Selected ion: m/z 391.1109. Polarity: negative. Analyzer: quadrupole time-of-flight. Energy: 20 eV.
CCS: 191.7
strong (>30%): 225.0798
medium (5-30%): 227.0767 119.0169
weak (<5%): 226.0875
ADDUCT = [M+HCOO]-
FORMULA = C15H23ClN2O3S
FRAGMENTS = 225.0798 C11H14ClN2O-; 119.0169 C4H7O2S-
SMILES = CC(CS(C)(=O)=O)N(C)C(=O)NCCCc1ccc(Cl)cc1
